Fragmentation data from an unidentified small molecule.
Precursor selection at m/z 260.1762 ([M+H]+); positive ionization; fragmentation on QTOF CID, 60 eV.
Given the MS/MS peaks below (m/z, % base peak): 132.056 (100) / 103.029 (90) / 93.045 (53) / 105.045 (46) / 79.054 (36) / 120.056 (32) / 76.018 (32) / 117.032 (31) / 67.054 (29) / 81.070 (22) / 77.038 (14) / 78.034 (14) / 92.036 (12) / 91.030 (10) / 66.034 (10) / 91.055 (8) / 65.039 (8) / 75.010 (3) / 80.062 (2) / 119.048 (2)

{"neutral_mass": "259.1685", "fragments": "132.056 C7H6N3+, 103.029 C6H3N2+, 93.045 C5H5N2+", "formula": "C15H21N3O", "smiles": "COCCC1(CNc2ccc(C#N)nc2)CCCC1"}
